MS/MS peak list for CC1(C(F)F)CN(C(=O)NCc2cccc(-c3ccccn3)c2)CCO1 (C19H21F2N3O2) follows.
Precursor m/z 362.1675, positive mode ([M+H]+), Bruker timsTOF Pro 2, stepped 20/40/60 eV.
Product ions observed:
High, > 30 % at m/z 152.089 [C6H12F2NO+]	167.073 [C12H9N+]	168.081 [C12H10N+]	211.087 [C13H11N2O+]	362.168 [C19H22F2N3O2+].
Ion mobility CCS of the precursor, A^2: 176.1
